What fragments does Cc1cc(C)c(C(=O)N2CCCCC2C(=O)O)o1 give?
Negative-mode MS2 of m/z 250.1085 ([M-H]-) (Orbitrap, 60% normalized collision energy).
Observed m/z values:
strong (>30%): 41.0029 [C2HO-] 81.0341 [C5H5O-] 93.0340 [C6H5O-] 95.0498 [C6H7O-] 108.0449 [C6H6NO-] 110.0607 [C6H8NO-] 124.0764 [C7H10NO-]
medium (5-30%): 55.0184 [C3H3O-] 148.0763 [C9H10NO-] 164.1074 [C10H14NO-]
